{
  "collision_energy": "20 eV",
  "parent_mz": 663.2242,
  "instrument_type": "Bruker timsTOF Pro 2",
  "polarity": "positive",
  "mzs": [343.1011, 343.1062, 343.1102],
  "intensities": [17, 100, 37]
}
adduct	[2M+Na]+
formula	C16H17FN2O4
